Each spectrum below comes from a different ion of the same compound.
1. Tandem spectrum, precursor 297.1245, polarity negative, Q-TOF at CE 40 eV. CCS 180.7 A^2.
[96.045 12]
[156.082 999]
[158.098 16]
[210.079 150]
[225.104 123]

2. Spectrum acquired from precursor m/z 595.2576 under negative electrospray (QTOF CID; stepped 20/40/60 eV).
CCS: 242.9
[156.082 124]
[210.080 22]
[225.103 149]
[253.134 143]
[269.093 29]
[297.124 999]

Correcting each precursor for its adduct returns 298.1318 from 297.1245 as [M-H]-; 298.1324 from 595.2576 as [2M-H]-.
Which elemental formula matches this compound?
C17H18N2O3
Major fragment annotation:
from the [2M-H]- precursor, 297.124 C17H17N2O3-, 253.134 C16H17N2O-, 225.103 C14H13N2O-, 156.082 C11H10N-
Structural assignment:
Cc1ccc2cc(C(=O)NC3(C(=O)O)CCC3)c(C)nc2c1
